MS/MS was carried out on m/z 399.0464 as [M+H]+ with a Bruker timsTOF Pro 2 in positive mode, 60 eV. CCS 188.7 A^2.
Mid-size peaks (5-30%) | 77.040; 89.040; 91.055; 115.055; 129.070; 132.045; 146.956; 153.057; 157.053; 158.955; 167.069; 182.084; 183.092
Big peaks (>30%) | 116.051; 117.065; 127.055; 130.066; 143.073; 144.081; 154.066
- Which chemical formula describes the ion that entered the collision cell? C18H16BrN4O2+
- Calculated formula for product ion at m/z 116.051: C8H6N+
- Precursor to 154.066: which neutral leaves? C7H8BrN3O2
- Which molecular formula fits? C18H15BrN4O2
- Translate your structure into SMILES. O=C(c1cc(Cn2cc(Br)cn2)on1)N1CC2(CC2)c2ccccc21
